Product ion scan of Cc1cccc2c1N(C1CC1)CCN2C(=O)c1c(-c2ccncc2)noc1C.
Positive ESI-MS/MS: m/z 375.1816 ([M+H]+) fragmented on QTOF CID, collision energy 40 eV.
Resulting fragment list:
145.0405 100
146.0850 10
159.0562 11
159.0934 38
173.1084 48
187.0511 14
187.1239 12
